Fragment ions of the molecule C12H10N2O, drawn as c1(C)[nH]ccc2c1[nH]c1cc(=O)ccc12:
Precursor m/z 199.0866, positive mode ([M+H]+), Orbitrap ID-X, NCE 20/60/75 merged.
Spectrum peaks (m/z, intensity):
strong (>30%): 199.087
medium (5-30%): 103.054 131.049 170.084 171.092 184.063
weak (<5%): 95.049 130.065 155.060 156.068 158.060 198.079
